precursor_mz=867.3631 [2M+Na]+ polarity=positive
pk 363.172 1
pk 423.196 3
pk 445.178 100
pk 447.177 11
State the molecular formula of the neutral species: C21H30N2O5S. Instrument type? Bruker timsTOF Pro 2. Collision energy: 20/40/60 eV combined. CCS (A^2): 284.0.
